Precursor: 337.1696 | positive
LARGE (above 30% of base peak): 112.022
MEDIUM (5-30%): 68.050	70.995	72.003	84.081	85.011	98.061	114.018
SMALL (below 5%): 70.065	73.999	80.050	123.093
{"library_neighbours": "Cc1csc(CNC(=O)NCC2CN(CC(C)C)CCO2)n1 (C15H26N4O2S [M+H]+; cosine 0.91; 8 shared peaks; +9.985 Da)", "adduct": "[M+H]+", "formula": "C16H24N4O2S", "smiles": "Cc1csc(CNC(=O)C2CCCN(C(=O)N3CCCC3)C2)n1", "name": "N-[(4-methyl-1,3-thiazol-2-yl)methyl]-1-(pyrrolidine-1-carbonyl)piperidine-3-carboxamide", "instrument": "Bruker timsTOF Pro 2", "collision_energy": "60 eV", "ccs": "182.4"}
